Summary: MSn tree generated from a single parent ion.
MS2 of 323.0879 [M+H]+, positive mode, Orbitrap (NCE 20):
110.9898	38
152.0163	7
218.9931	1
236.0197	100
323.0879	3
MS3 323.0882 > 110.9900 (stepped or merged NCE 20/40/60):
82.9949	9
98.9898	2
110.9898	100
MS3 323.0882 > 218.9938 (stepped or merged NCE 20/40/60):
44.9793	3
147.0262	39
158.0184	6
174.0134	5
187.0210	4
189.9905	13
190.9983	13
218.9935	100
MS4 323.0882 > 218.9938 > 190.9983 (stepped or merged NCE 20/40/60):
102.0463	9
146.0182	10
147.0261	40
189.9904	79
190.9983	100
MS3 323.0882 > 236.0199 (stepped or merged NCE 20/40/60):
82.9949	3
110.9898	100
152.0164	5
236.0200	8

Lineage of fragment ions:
C15H19N2O2S2+ -(C10H16N2OS)-> C5H3OS+
C15H19N2O2S2+ -(C4H12N2O)-> C11H7OS2+ -(CO)-> C10H7S2+
C15H19N2O2S2+ -(C4H9NO)-> C11H10NOS2+
Q: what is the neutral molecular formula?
C15H18N2O2S2
Resolved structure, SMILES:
s1cccc1C(CNC(=O)c1cccs1)N1CCOCC1
